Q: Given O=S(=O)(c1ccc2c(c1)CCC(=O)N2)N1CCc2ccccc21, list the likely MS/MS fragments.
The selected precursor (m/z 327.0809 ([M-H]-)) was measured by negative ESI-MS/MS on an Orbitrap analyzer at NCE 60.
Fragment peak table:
+++ (30-100%):
145.0534 [C9H7NO-] 148.0405 161.0484
